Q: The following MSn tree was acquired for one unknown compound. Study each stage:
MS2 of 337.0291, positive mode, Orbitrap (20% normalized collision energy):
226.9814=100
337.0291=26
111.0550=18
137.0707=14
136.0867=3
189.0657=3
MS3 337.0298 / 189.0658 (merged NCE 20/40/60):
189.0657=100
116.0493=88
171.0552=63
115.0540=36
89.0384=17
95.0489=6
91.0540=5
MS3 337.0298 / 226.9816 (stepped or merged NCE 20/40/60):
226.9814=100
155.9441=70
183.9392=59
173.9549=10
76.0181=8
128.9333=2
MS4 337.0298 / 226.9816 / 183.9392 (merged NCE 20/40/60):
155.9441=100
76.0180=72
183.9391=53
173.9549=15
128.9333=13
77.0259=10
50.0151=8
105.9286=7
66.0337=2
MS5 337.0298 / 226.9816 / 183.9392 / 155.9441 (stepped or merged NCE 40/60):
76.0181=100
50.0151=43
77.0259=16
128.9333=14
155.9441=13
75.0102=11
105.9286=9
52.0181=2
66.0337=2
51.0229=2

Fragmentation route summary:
C13H14BrN4O2+, minus C5H6N2O gives C8H8BrN2O+, minus C2H5N gives C6H3BrNO+, minus CO gives C5H3BrN+
adduct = [M+H]+
formula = C13H13BrN4O2
smiles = c1cc(=O)n(CCNC(=O)c2cncc(Br)c2)nc1C
